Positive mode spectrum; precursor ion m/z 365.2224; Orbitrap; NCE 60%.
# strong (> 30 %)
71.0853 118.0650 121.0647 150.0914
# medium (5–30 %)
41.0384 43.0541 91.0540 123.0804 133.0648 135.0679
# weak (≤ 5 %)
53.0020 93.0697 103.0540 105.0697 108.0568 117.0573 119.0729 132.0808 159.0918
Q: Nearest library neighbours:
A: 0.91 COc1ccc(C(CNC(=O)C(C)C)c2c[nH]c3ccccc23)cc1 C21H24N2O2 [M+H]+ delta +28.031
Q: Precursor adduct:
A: [M+H]+
Q: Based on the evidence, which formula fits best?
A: C23H28N2O2
Q: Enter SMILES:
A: CCC(CC)C(=O)NCC(c1ccc(OC)cc1)c1c[nH]c2ccccc12
